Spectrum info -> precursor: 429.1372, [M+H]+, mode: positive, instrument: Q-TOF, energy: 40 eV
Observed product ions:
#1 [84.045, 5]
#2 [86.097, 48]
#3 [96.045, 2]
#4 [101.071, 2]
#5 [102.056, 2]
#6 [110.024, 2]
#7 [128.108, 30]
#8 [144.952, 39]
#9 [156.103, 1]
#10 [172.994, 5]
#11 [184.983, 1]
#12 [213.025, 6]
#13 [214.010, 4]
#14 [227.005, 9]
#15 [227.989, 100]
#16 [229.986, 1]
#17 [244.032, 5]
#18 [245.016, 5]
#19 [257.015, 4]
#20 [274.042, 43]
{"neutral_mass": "428.1285", "precursor_ion": "C18H26ClN4O4S+", "fragments": "244.032 C9H11ClN3OS+; 227.989 C9H7ClNO2S+; 227.005 C9H8ClN2OS+; 213.025 C9H10ClN2S+; 144.952 C5H2ClOS+; 128.108 C7H14NO+; 86.097 C5H12N+; 84.045 C4H6NO+", "formula": "C18H25ClN4O4S", "rdbe": "8", "groups": "amide, thiophene, aryl chloride", "smiles": "CC(=O)NC(C(=O)N1CC(CNC(=O)c2cc(Cl)cs2)(C(N)=O)C1)C(C)(C)C"}
